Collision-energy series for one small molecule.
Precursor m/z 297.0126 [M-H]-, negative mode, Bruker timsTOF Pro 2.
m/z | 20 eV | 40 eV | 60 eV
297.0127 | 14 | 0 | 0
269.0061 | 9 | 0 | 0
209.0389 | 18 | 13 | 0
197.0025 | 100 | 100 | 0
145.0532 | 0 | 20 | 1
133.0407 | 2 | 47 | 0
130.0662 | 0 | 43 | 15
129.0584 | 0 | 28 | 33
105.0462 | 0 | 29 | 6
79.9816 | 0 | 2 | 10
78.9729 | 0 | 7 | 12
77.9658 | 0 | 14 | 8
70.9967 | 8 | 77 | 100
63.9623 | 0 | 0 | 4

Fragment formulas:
197.0025 C7H5N2O3S-; 79.9816 H2NO2S-; 78.9729 HNO2S-; 77.9658 NO2S-
Composition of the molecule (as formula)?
C10H10N4O3S2
SMILES:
Cc1nnsc1C(=O)Nc1ccc(S(N)(=O)=O)cc1
Give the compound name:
4-methyl-N-(4-sulfamoylphenyl)-1,2,3-thiadiazole-5-carboxamide
